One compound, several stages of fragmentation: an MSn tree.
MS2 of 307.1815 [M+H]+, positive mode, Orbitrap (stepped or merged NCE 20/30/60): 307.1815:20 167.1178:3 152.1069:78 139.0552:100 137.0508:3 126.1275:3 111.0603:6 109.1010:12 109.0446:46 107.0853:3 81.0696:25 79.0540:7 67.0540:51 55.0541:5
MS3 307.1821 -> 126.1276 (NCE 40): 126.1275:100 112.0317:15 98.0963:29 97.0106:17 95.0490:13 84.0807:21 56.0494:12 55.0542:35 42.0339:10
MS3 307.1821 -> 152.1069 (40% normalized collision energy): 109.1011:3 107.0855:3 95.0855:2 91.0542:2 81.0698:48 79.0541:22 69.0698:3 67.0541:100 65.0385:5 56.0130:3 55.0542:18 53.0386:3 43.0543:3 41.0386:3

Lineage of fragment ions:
C17H24FN2O2+ -(C9H8FNO2)-> C8H16N+
C17H24FN2O2+ -(C8H10FNO)-> C9H14NO+
Question: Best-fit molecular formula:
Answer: C17H23FN2O2
Question: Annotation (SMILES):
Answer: O=C(NCc1cc(F)ccc1OC)N1CCC2(CCC2)CC1
Question: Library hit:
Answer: N-[(5-fluoro-2-methoxyphenyl)methyl]-7-azaspiro[3.5]nonane-7-carboxamide
